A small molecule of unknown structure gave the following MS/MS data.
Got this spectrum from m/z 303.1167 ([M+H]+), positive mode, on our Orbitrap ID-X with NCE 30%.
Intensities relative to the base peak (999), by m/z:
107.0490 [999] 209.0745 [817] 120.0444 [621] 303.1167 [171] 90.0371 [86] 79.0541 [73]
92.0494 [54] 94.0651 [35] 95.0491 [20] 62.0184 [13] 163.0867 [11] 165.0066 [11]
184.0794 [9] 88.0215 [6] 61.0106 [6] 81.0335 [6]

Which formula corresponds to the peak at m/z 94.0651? C6H8N+
Which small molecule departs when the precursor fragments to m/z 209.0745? C6H6O
Anyone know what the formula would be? C16H18N2O2S
Double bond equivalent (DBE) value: 9
Structural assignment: O=C(Cc1cccnc1)N1CCSC(c2ccco2)CC1
